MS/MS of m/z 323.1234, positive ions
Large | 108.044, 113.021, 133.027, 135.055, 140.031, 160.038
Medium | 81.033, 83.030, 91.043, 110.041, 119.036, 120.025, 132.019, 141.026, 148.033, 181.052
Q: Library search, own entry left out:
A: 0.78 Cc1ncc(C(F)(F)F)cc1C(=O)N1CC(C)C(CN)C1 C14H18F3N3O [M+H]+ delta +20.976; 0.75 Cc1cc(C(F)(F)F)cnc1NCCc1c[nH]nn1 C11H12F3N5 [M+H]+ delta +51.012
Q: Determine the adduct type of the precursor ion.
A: [M+H]+
Q: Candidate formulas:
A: C14H13F3N6 (+2.3 ppm), C16H22N2OS2 (-3.8 ppm), C19H18N2OS (+6.6 ppm), C10H22Cl2F2N4O (+7.0 ppm), C13H23FN2O2S2 (-7.4 ppm); 61 CHNOPSFCl formulas within 10 ppm
Q: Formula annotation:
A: C14H13F3N6
Q: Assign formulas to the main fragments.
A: 160.038 C7H5F3N+; 140.031 C7H4F2N+; 113.021 C6H3F2+
Q: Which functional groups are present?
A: pyridine, imidazole, pyrimidine, trifluoromethyl
Q: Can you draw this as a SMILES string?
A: CCn1cnc2c(NCc3cnccc3C(F)(F)F)ncnc21
Q: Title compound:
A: 9-ethyl-N-{[4-(trifluoromethyl)pyridin-3-yl]methyl}-9H-purin-6-amine
Q: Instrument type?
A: Bruker timsTOF Pro 2
Q: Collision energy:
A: 60 eV
Q: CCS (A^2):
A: 168.8
